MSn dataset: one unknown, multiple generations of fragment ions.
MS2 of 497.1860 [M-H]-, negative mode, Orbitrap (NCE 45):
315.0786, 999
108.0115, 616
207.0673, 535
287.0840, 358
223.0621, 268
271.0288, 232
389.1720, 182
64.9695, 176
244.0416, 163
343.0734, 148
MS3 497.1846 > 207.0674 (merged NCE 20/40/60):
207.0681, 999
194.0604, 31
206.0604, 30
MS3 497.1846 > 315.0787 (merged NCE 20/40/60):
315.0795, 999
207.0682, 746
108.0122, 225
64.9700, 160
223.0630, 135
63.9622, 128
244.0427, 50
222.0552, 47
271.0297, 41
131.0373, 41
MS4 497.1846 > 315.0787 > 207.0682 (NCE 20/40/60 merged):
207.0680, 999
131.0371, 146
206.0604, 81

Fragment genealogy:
C25H29N4O5S- -(C6H18N2O2S)-> C19H11N2O3- -(C5H2NO2)-> C14H9NO-
Q: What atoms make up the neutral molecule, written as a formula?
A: C25H30N4O5S
Q: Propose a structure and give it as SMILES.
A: C(CN1CCCCC1)N1C(=O)C(=O)C(=C(O)c2ccc(S(=O)(=O)N(C)C)cc2)C1c1cccnc1
